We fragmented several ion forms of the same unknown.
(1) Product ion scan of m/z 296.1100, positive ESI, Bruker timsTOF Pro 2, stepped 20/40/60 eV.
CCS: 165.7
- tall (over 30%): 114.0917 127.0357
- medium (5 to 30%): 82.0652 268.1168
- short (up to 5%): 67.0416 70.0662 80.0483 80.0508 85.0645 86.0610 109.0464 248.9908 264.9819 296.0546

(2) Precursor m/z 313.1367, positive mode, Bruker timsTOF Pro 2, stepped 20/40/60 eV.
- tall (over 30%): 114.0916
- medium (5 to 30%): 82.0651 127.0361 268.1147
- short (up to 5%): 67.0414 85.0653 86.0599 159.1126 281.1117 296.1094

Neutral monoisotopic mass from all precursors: 312.1293 from 296.1100 as [M+H-NH3]+, 312.1294 from 313.1367 as [M+H]+.
Write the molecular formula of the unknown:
C15H18F2N2O3
Peak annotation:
from the [M+H]+ precursor, 268.1147 C14H16F2NO2+, 127.0361 C7H5F2+, 114.0916 C6H12NO+, 85.0653 C5H9O+, 82.0651 C5H8N+
Structure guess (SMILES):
COCC1(C(N)=O)CCCN1C(=O)Cc1ccc(F)cc1F
Structure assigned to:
1-[2-(2,4-difluorophenyl)acetyl]-2-(methoxymethyl)pyrrolidine-2-carboxamide
